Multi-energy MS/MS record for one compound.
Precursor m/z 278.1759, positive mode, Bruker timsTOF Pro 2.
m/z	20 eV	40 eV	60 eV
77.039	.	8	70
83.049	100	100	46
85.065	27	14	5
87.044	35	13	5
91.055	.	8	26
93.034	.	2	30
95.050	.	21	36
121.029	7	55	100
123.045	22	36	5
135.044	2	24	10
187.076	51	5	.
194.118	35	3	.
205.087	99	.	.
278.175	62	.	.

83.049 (C5H7O+) dominates at low energy and 121.029 (C7H5O2+) at high energy.
Adduct: [M+H]+
Fragments: 205.087 C12H13O3+; 194.118 C11H16NO2+; 187.076 C12H11O2+; 135.044 C8H7O2+; 123.045 C7H7O2+; 121.029 C7H5O2+; 95.050 C6H7O+; 93.034 C6H5O+
Formula: C16H23NO3
Smiles: CCC(C)NC(=O)c1ccccc1OCC1CCCO1
